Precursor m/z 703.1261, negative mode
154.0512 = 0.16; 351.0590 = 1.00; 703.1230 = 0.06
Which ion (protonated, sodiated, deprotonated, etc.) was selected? [2M-H]-. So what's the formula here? C14H16N4O3S2. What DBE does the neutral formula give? 9. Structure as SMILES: C(=O)(Nc1nc(-c2sccc2C)ns1)NC1CCC(C(=O)O)C1. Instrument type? Bruker timsTOF Pro 2. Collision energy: 20 eV. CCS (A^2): 262.9.
